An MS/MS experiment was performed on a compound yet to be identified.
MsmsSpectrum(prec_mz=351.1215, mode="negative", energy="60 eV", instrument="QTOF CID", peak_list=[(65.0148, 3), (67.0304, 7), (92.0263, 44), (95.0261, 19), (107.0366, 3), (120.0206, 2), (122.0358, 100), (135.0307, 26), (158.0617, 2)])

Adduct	[M-H]-
Neutral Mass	352.1284
Precursor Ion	C17H15N6O3-
Fragments	135.0307 C5H3N4O-; 107.0366 C4H3N4-; 95.0261 C4H3N2O-; 67.0304 C3H3N2-
Formula	C17H16N6O3
Rdbe	13
Groups	amide, lactam, benzene ring, pyrazole
Smiles	O=C(Cn1ncn2nccc2c1=O)NC1CC(=O)N(c2ccccc2)C1
